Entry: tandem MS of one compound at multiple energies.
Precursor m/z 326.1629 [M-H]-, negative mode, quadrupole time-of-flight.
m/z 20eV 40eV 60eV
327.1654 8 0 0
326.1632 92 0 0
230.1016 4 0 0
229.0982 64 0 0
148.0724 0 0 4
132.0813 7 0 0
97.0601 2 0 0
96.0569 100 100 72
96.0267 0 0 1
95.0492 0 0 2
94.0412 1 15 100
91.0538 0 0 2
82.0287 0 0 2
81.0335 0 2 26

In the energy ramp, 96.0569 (C4H6N3-) starts as the base peak and 94.0412 (C4H4N3-) ends as it.
1. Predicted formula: C17H21N5O2
2. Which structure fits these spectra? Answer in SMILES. Cc1ccc(CN2CCC(NC(=O)Cc3cnnn3C)C2=O)cc1
3. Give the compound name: 2-(1-methyl-1H-1,2,3-triazol-5-yl)-N-{1-[(4-methylphenyl)methyl]-2-oxopyrrolidin-3-yl}acetamide
